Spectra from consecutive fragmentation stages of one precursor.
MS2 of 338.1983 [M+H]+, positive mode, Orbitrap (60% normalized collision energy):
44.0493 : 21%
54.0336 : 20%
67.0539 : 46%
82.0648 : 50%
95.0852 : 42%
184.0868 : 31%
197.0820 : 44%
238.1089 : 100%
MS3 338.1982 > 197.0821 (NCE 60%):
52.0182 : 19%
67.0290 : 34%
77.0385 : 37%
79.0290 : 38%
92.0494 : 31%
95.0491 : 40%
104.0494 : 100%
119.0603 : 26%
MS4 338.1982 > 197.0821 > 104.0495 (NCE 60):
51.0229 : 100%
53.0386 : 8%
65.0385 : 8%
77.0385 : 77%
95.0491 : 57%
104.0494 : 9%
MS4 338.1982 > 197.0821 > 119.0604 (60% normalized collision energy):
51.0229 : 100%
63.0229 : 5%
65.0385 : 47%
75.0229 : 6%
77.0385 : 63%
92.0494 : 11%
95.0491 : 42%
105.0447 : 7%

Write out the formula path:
C19H24N5O+ -(C8H15NO)-> C11H9N4+
State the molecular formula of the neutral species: C19H23N5O. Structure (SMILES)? CN(CC1CCCCC1O)c1ccc2nnc(-c3ccccc3)n2n1.
